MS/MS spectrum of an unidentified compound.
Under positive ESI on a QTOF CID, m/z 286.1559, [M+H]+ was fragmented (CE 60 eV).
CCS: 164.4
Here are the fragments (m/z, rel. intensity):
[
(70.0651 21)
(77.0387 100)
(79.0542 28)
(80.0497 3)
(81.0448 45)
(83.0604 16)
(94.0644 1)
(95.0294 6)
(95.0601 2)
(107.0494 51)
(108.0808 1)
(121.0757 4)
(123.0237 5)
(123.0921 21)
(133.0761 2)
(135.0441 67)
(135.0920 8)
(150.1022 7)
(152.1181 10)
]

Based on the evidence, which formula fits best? C16H19N3O2
Can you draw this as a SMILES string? Cc1ccc(C(=O)N2CCCC(c3ccn[nH]3)C2)c(O)c1
